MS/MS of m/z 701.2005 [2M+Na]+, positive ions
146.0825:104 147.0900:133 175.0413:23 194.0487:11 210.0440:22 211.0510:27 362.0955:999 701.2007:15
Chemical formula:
C15H18FN3O3S
Molecular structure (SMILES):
N1(S(=O)(=O)c2cn(CC(C)C)cn2)CCOc2cccc(F)c21
Instrument:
Bruker timsTOF Pro 2
Energy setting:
stepped 20/40/60 eV
CCS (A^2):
254.8
